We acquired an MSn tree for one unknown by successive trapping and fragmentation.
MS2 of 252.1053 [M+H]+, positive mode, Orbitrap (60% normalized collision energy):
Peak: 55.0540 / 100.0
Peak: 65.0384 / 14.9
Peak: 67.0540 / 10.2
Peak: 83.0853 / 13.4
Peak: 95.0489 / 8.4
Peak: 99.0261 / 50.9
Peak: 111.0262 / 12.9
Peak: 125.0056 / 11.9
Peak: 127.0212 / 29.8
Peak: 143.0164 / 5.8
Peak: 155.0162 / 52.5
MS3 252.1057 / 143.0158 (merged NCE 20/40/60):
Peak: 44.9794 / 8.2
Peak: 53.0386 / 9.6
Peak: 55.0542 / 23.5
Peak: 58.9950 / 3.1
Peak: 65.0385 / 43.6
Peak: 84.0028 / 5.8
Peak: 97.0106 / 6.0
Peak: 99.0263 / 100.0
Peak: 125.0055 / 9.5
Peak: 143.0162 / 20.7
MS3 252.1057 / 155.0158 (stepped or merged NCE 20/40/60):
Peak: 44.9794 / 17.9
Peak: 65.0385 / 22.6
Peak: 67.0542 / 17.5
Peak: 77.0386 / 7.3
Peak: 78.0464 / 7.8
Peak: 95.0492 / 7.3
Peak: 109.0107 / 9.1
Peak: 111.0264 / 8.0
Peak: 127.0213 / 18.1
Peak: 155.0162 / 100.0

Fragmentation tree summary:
C13H18NO2S+, minus C7H11N gives C6H7O2S+
C13H18NO2S+, minus C6H11N gives C7H7O2S+
Determine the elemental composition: C13H17NO2S. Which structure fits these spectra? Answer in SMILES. O=C(O)c1cc2c(s1)CN(C1CCCCC1)C2.
